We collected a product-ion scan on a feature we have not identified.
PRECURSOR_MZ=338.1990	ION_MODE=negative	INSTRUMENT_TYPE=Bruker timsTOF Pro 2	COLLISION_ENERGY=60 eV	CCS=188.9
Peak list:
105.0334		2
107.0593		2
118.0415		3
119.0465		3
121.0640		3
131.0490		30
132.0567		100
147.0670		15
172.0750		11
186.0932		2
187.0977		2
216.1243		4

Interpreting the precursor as [M-H]- gives M = 338.1990 + 1.0073, i.e. 339.2063 Da.
10 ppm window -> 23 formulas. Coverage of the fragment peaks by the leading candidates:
C19H25N5O +1.1 ppm, 97%
C16H26FN5O2 -2.3 ppm, 100%
C16H29N5OS -8.9 ppm, 97%
Tie-break: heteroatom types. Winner C19H25N5O (+1.1 ppm, RDBE 10); runner-up C16H26FN5O2 needs more element kinds.
Main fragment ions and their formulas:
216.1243 C11H14N5-, loss of C8H10O
147.0670 C7H7N4-, loss of C12H17NO
132.0567 C7H6N3-, loss of C12H18N2O
131.0490 C9H7O-, loss of C10H17N5
These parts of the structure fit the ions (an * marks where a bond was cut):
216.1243 *N1CCC(Nc2ccc3nc(C)cn3n2)C1
147.0670 *Nc1ccc2nc(C)cn2n1
132.0567 *c1ccc2nc(C)cn2n1
The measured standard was N-{2-methylimidazo[1,2-b]pyridazin-6-yl}-1-{spiro[2.4]heptane-1-carbonyl}pyrrolidin-3-amine (C19H25N5O), SMILES Cc1cn2nc(NC3CCN(C(=O)C4CC45CCCC5)C3)ccc2n1.
